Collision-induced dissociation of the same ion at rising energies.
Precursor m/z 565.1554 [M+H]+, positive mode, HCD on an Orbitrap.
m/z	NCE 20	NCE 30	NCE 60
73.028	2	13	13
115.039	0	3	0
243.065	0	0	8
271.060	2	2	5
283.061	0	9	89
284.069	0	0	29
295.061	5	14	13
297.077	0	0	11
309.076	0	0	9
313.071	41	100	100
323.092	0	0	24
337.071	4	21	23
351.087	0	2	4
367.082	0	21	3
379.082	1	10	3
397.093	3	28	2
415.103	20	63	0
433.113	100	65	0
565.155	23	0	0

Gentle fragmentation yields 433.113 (C21H21O10+) as the main ion, while stronger fragmentation makes 313.071 (C17H13O6+) the main ion.
fragments: 433.113 C21H21O10+; 415.103 C21H19O9+; 397.093 C21H17O8+; 367.082 C20H15O7+; 337.071 C19H13O6+; 313.071 C17H13O6+; 297.077 C17H13O5+; 295.061 C17H11O5+
formula: C26H28O14
class: Phenylpropanoids and polyketides > Isoflavonoids > Isoflavonoid C-glycosides
smiles: O=c1c(-c2ccc(O)cc2)coc2c(C3OC(CO)C(O)C(OC4OCC(O)C(O)C4O)C3O)c(O)cc(O)c12
